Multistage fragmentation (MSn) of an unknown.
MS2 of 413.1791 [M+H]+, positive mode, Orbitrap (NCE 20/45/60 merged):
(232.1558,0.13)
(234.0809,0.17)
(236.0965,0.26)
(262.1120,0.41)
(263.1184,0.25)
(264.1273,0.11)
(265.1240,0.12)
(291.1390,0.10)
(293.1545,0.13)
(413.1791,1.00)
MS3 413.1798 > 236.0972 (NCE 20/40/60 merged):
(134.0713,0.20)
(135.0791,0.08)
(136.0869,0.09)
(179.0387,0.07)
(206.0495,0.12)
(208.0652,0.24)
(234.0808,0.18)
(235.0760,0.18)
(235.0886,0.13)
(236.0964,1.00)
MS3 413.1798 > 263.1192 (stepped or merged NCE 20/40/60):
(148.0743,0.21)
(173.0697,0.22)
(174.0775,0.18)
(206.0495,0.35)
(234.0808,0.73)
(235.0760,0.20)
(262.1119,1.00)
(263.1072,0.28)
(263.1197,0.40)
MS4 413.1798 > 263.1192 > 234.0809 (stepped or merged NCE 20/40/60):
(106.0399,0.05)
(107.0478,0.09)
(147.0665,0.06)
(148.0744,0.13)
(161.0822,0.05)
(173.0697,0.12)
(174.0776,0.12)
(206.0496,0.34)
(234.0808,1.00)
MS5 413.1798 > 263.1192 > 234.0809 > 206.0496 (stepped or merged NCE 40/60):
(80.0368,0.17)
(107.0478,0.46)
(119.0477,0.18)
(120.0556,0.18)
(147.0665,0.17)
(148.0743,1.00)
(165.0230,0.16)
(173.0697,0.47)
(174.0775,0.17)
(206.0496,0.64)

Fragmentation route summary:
C17H29N6O2S2+ -(C7H15NO2S)-> C10H14N5S+
1. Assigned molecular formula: C17H28N6O2S2
2. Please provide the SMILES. C1c2c(-c3nnc(SCC)n3CC)nn(C)c2CCN1S(=O)(=O)CCCC
